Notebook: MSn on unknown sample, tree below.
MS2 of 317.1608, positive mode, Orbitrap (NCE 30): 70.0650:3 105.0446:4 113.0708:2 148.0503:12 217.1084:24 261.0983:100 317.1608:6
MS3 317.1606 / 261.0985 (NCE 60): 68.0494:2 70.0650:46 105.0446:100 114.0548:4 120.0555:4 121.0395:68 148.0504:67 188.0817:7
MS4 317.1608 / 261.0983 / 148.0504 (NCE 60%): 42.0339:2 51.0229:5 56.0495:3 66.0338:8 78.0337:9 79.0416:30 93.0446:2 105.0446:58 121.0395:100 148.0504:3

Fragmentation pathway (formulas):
C16H21N4O3+, minus C4H8 gives C12H13N4O3+, minus C5H7NO2 gives C7H6N3O+
So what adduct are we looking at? [M+H]+
Best-fit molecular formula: C16H20N4O3
Top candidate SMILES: CC(C)(C)OC(=O)N1CCCC1c1nc(-c2ccncc2)no1
